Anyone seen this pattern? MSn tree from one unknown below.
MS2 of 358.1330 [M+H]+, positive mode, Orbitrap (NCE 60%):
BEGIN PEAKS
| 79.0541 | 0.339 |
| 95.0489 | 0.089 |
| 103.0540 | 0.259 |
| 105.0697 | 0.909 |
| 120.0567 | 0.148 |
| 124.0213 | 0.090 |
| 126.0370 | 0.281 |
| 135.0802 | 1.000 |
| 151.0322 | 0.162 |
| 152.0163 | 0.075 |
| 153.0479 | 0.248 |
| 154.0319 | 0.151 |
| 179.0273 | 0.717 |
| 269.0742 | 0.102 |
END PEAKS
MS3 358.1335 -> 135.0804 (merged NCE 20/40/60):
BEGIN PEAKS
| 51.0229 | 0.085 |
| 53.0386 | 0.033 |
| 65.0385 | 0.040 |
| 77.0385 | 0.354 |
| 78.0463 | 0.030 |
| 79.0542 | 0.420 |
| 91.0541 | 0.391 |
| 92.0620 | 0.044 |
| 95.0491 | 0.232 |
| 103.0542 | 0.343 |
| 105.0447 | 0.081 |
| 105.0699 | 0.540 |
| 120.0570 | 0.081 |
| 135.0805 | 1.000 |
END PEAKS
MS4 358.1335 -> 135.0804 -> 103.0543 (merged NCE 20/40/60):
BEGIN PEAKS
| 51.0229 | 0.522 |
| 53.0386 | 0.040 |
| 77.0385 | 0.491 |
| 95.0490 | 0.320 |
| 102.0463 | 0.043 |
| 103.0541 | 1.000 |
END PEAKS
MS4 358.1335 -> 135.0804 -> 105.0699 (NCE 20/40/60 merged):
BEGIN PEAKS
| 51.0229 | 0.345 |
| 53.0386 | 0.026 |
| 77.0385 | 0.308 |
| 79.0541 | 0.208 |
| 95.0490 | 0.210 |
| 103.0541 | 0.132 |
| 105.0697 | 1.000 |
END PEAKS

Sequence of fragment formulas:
C17H20N5O2S+ -(C8H9N5OS)-> C9H11O+ -(CH4O)-> C8H7+
C17H20N5O2S+ -(C8H9N5OS)-> C9H11O+ -(CH2O)-> C8H9+
FORMULA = C17H19N5O2S
SMILES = COc1ccc(CCNC(=O)c2c(-n3cnnn3)sc(C)c2C)cc1
